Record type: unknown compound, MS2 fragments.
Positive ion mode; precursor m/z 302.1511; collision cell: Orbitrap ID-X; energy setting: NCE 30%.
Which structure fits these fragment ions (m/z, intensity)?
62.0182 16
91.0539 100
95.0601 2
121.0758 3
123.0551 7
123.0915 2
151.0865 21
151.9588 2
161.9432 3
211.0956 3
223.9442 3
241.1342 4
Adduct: [M+H]+
Formula: C16H19N3O3
Name: rac-(2R,3R)-N-(benzyloxy)-3-(1-methyl-1H-pyrazol-4-yl)oxolane-2-carboxamide
Smiles: Cn1cc(C2CCOC2C(=O)NOCc2ccccc2)cn1
